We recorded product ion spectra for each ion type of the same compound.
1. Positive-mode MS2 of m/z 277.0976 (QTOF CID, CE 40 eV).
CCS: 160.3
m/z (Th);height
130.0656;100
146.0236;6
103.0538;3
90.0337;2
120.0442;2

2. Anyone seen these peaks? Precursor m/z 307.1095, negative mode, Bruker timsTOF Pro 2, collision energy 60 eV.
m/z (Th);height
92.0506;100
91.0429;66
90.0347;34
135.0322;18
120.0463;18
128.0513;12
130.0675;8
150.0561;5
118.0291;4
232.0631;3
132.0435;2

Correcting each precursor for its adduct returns 308.1165 from 277.0976 as [M+H-CH3OH]+, 308.1168 from 307.1095 as [M-H]-.
Question: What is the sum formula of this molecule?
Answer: C18H16N2O3
Question: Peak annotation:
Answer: from the [M+H-CH3OH]+ precursor, 146.0236 C8H4NO2+, 130.0656 C9H8N+
Question: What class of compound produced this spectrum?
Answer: Benzene and substituted derivatives
Question: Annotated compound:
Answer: methyl 2-[2-(1H-indol-3-yl)acetamido]benzoate
Question: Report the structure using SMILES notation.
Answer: COC(=O)c1ccccc1NC(=O)Cc1c[nH]c2ccccc12
